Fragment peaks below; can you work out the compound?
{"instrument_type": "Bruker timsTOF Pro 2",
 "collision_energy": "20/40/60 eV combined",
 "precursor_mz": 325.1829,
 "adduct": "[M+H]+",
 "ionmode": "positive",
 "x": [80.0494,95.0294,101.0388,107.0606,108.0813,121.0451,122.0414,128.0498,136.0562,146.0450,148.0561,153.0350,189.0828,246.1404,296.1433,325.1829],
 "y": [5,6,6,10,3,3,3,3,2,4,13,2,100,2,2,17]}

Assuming [M+H]+, subtracting the adduct gives 325.1829 - 1.0073 = 324.1756 Da for the neutral.
Candidates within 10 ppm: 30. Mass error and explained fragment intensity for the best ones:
C16H22F2N4O -1.7 ppm, 95%
C19H21FN4 +1.8 ppm, 95%
C16H25FN4S -8.6 ppm, 94%
Rather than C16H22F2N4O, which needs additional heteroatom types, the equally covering C19H21FN4 is selected (+1.8 ppm, RDBE 11).
Interpreting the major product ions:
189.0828 C11H10FN2+, loss of C8H12N2
107.0606 C6H7N2+, loss of C13H15FN2
101.0388 C8H5+, loss of C11H17FN4
95.0294 C6H4F+, loss of C13H18N4
80.0494 C5H6N+, loss of C14H16FN3
Taken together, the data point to c1c(F)cccc1-n1cc(CNC(CC)c2ccncc2)c(C)n1 (C19H21FN4).
Positional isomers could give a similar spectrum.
